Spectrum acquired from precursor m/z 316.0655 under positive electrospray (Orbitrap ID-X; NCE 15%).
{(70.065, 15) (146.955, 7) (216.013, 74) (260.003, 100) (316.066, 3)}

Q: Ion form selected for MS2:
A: [M+H]+
Q: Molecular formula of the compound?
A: C12H18BrN3O2
Q: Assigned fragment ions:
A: 260.003 C8H11BrN3O2+; 216.013 C7H11BrN3+; 146.955 C3H4BrN2+; 70.065 C4H8N+
Q: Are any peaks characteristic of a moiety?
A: 70.065 = pyrrolinium (proline/pyrrolidine immonium)
Q: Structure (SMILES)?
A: CC(C)(C)OC(=O)N1CCCC1c1ncc(Br)[nH]1
